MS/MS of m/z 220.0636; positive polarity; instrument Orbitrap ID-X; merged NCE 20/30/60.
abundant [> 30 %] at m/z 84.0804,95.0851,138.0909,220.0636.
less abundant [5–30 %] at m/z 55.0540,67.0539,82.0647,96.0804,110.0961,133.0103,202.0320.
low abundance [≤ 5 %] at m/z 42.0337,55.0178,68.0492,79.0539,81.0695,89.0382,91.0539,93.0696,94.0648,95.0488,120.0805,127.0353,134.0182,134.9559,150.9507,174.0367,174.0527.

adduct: [M+H]+
formula: C8H13NO4S
rdbe: 3
groups: carboxylic acid, sulfonamide, pyrrolidine
smiles: CC12CCCN1S(=O)(=O)C(C(=O)O)C2
